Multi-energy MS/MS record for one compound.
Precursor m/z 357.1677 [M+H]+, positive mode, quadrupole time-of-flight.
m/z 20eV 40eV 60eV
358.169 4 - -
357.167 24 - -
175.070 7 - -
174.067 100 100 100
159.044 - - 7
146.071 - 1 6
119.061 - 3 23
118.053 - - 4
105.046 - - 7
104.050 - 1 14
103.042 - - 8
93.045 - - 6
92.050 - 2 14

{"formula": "C17H20N6O3", "smiles": "Cn1cc(OC2CN(C(=O)c3cnn(C)c3-n3cccc3)CC2O)cn1"}
